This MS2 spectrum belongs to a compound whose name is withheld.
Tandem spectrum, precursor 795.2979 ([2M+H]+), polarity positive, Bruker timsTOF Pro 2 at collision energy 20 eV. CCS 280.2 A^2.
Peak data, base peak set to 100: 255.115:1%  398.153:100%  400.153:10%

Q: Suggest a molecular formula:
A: C21H23N3O3S
Q: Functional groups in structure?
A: amide, sulfonamide, benzene ring, indole
Q: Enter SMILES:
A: Cc1ccc(S(=O)(=O)N2CCCN(C(=O)c3c[nH]c4ccccc34)CC2)cc1
